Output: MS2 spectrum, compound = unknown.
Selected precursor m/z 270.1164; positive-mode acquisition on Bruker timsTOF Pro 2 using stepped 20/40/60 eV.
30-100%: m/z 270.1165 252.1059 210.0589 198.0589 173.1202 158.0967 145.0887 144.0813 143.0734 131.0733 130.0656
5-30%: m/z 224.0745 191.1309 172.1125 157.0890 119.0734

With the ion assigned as [M+H]+, the free molecule has mass 270.1164 - 1.0073 = 269.1091.
Against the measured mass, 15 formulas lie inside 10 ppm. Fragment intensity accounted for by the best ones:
C11H13F2N5O +1.1 ppm, 97%
C13H19NO3S +2.1 ppm, 100%
C14H12FN5 +5.4 ppm, 80%
C7H20N5O2PS +5.9 ppm, 72%
The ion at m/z 191.1309 discriminates the candidates: C13H19NO3S gives C12H17NO+, while C11H13F2N5O offers no subformula.
Record: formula C13H19NO3S; mass accuracy +2.1 ppm; RDBE 5; chosen by fragment support.
The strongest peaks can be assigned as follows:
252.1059 C13H18NO2S+, loss of water (H2O)
210.0589 C10H12NO2S+, loss of C3H8O
198.0589 C9H12NO2S+, loss of C4H8O
173.1202 C12H15N+, loss of CH5O3S
158.0967 C11H12N+, loss of C2H8O3S
157.0890 C11H11N+, loss of C2H9O3S
145.0887 C10H11N+, loss of C3H9O3S
144.0813 C10H10N+, loss of C3H10O3S
143.0734 C10H9N+, loss of C3H11O3S
Suggested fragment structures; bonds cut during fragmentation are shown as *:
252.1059 *CC(C)(C*)CNc1ccc(C)c(S(C)(=O)=O)c1
198.0589 *CNc1ccc(C)c(S(C)(=O)=O)c1
The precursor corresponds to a C13H19NO3S species with structure Cc1ccc(NCC2(C)COC2)cc1S(C)(=O)=O.
